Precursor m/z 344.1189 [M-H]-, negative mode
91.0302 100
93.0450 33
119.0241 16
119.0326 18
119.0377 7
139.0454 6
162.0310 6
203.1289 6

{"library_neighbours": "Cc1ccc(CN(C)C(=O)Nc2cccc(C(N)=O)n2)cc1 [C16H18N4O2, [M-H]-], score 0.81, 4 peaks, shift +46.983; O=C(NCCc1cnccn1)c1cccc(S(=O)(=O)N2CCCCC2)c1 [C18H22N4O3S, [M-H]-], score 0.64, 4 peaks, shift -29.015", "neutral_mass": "345.1259", "formula": "C16H19N5O2S", "fragments": "203.1289 C11H15N4-; 162.0310 C7H4N3O2-; 139.0454 C7H9NS-; 119.0241 C6H3N2O-; 93.0450 C5H5N2-; 91.0302 C5H3N2-", "smiles": "NC(=O)c1cccc(NC(=O)N2CCN(Cc3ccsc3)CC2)n1", "name": "N-(6-carbamoylpyridin-2-yl)-4-[(thiophen-3-yl)methyl]piperazine-1-carboxamide", "instrument": "Bruker timsTOF Pro 2", "collision_energy": "60 eV", "ccs": "191.8"}
